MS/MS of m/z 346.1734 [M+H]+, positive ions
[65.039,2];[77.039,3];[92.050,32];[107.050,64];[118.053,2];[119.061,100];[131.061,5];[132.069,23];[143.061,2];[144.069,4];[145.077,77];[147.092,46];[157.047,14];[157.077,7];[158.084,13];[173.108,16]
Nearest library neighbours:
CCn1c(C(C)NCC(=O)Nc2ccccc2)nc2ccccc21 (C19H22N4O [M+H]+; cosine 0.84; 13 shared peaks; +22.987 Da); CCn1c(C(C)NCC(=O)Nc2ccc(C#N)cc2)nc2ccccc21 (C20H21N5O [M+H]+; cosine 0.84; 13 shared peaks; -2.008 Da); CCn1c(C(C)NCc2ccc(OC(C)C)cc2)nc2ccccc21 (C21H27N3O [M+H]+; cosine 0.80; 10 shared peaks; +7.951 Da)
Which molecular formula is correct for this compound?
C19H21F2N3O
Which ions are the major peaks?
147.092 C9H11N2+; 145.077 C9H9N2+; 119.061 C7H7N2+; 107.050 C7H7O+; 92.050 C6H6N+
Structure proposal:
c1cc(OC(F)F)ccc1CNC(C)c1nc2ccccc2n1CC
Instrument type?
Bruker timsTOF Pro 2
Which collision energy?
60 eV
Collision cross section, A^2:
171.6
